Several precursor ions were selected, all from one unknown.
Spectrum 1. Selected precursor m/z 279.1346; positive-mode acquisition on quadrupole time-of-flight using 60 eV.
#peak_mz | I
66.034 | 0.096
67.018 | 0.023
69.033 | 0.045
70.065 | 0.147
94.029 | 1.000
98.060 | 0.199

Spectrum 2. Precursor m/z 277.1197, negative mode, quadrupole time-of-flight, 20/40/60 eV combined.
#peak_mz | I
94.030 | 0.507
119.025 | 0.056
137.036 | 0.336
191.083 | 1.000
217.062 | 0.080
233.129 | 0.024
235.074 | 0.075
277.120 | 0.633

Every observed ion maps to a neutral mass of 278.1273 from 279.1346 as [M+H]+; 278.1270 from 277.1197 as [M-H]-.
{"formula": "C14H18N2O4", "fragments": "from the [M+H]+ precursor, 98.060 C5H8NO+; 94.029 C5H4NO+; 70.065 C4H8N+; 69.033 C4H5O+; 66.034 C4H4N+", "smiles": "CC(C)Oc1cccnc1C(=O)N1CCC(C(=O)O)C1"}
